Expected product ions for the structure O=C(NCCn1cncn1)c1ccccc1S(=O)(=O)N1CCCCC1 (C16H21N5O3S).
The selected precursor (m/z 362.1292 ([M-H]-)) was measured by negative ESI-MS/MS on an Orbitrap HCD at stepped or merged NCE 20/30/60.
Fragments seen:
peak_mz & norm. int. & Ion \\
141.0013 & 100 & C6H5O2S- \\
68.0250 & 63 & C2H2N3- \\
137.0465 & 50 & C5H5N4O- \\
362.1288 & 47 & C16H20N5O3S- \\
63.9620 & 41 & O2S- \\
224.0749 & 35 & C11H14NO2S- \\
64.9699 & 25 & HO2S- \\
148.0435 & 11 & C5H10NO2S- \\
41.9982 & 6 & CNO- \\
156.0121 & 6 & C6H6NO2S- \\
93.0341 & 5 &  \\
92.0502 & 2 & C6H6N- \\
